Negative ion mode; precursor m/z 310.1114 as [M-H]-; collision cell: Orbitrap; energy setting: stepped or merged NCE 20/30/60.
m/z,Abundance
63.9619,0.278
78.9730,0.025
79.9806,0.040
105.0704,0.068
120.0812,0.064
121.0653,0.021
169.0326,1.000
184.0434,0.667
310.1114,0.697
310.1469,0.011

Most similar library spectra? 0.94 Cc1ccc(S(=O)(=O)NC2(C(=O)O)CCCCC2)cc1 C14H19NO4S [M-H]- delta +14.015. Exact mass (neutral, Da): 311.1191. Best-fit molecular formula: C15H21NO4S. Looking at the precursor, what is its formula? C15H20NO4S-. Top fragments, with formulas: 184.0434 C8H10NO2S-, 169.0326 C8H9O2S-, 105.0704 C8H9-, 79.9806 H2NO2S-, 63.9619 O2S-. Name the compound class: Benzene and substituted derivatives / Benzenesulfonamides. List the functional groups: carboxylic acid; sulfonamide; benzene ring. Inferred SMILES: Cc1ccc(C)c(S(=O)(=O)NC2(C(=O)O)CCCCC2)c1.
